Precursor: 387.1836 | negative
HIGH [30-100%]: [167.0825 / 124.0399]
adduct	[M-H]-
neutral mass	388.1911
formula	C20H25FN4O3
precursor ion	C20H24FN4O3-
fragments	167.0825 C8H11N2O2-; 124.0399 C6H6NO2-
smiles	CC12CN(C(=O)NC3CCN(c4ccc(F)cc4)CC3)CC1(C)C(=O)NC2=O
instrument	Bruker timsTOF Pro 2
collision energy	60 eV
ccs	192.7
